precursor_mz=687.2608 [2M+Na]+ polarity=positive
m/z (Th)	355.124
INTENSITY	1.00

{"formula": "C15H19F3N2O3", "instrument": "Bruker timsTOF Pro 2", "collision_energy": "20/40/60 eV combined", "ccs": "245.9"}
